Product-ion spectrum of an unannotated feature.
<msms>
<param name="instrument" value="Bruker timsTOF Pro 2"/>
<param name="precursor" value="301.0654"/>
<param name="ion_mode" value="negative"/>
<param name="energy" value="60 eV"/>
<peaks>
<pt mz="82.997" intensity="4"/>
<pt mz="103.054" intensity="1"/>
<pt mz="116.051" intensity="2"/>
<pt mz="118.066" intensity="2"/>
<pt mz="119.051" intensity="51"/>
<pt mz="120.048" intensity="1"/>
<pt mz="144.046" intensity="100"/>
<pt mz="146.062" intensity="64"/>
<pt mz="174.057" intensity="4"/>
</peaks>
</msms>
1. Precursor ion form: [M-H]-
2. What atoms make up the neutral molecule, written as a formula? C15H14N2O3S
3. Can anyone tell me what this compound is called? N-[1-(3-oxo-3,4-dihydro-2H-1,4-benzoxazin-6-yl)ethyl]thiophene-2-carboxamide
4. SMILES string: CC(NC(=O)c1cccs1)c1ccc2c(c1)NC(=O)CO2
